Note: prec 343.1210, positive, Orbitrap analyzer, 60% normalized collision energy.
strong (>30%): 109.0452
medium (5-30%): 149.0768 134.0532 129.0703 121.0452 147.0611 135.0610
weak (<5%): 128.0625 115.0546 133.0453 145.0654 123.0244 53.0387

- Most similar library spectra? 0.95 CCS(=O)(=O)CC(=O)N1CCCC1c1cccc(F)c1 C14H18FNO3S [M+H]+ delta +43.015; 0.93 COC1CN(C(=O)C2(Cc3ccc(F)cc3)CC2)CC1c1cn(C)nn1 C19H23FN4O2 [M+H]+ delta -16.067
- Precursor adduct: [M+H]+
- Identify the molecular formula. C17H15FN4O3
- Give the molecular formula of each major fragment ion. 149.0768 C10H10F+; 147.0611 C10H8F+; 135.0610 C9H8F+; 134.0532 C9H7F+; 129.0703 C10H9+; 121.0452 C8H6F+; 109.0452 C7H6F+
- Structure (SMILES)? n1c(-c2cn(C)c(=O)[nH]c2=O)noc1C1(Cc2ccc(F)cc2)CC1
